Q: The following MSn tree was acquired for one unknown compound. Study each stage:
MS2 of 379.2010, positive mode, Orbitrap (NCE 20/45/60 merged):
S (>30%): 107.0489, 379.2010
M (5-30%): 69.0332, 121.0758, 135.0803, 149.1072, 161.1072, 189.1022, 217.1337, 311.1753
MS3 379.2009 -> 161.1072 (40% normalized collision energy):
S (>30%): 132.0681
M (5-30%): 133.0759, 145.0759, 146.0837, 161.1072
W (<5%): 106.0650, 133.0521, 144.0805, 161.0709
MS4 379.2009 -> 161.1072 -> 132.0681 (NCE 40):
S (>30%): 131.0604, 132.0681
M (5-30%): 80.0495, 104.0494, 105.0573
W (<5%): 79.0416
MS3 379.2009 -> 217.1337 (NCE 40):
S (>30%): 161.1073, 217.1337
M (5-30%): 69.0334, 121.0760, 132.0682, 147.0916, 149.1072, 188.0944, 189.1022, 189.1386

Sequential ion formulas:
C23H27N2O3+ -(C13H14O3)-> C10H13N2+ -(C2H5)-> C8H8N2+
C23H27N2O3+ -(C10H10O2)-> C13H17N2O+
1. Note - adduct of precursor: [M+H]+
2. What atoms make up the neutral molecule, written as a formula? C23H26N2O3
3. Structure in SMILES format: CCOc1ccc(CC(=O)Nc2ccc3c(c2)CCCN3C(=O)C2CC2)cc1
